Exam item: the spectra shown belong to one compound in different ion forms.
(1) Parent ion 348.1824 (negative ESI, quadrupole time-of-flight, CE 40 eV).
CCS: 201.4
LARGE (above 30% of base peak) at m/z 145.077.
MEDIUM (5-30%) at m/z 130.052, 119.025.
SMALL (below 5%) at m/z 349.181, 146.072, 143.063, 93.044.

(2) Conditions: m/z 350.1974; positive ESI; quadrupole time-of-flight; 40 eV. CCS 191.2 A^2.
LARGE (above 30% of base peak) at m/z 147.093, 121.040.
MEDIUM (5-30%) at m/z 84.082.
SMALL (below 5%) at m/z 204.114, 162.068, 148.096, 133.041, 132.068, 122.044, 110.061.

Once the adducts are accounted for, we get 349.1897 from 348.1824 as [M-H]-; 349.1901 from 350.1974 as [M+H]+.
formula	C20H23N5O
fragments	from the [M-H]- precursor, 145.077 C9H9N2-; 130.052 C8H6N2-; 119.025 C6H3N2O-
smiles	CCc1nc2ccccc2n1C1CCN(C(=O)Nc2ccncc2)CC1
